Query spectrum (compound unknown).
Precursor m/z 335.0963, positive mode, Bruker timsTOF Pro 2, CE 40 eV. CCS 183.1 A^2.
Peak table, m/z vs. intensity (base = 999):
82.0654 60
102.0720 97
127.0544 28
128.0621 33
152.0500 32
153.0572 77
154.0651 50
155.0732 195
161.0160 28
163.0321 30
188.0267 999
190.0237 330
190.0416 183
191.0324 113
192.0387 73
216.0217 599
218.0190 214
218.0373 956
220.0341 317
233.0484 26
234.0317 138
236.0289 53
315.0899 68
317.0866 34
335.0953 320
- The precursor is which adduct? [M+H]+
- Monoisotopic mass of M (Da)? 334.0884
- PRECURSOR_FORMULA: C17H17ClFN2O2+
- What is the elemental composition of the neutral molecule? C17H16ClFN2O2
- how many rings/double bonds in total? 10
- Chemical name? [(2S,4S)-1-[5-(4-chlorophenyl)pyridine-3-carbonyl]-4-fluoropyrrolidin-2-yl]methanol
- Inferred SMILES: O=C(c1cncc(-c2ccc(Cl)cc2)c1)N1CC(F)CC1CO
